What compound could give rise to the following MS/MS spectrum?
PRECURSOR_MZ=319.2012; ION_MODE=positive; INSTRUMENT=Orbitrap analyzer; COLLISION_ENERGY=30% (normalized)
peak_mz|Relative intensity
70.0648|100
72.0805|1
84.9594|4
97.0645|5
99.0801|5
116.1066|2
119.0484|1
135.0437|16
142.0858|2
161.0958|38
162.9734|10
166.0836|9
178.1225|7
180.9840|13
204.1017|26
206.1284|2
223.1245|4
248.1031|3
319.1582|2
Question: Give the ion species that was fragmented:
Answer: [M+H]+
Question: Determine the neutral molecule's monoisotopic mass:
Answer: 318.1943
Question: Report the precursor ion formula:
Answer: C18H27N2O3+
Question: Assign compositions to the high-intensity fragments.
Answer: 204.1017 C12H14NO2+, 161.0958 C11H13O+, 70.0648 C4H8N+
Question: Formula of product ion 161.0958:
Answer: C11H13O+
Question: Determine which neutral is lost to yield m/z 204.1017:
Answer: C6H13NO
Question: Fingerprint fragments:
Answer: 70.0648 = pyrrolinium (proline/pyrrolidine immonium)
Question: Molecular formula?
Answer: C18H26N2O3
Question: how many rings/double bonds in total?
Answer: 7
Question: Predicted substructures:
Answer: methoxy, urea, benzene ring, pyrrolidine
Question: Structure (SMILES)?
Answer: C(=O)(NCC1CCOCC1)N1CCCC1c1ccc(OC)cc1
